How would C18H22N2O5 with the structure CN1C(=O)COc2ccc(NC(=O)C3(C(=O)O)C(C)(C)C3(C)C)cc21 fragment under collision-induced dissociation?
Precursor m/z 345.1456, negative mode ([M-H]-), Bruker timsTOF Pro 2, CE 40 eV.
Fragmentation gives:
135.056 100 C7H7N2O-
120.045 37 C7H6NO-
177.067 16 C9H9N2O2-
244.136 9 C15H18NO2-
259.144 7 C15H19N2O2-
108.046 7 C6H6NO-
301.156 3 C17H21N2O3-
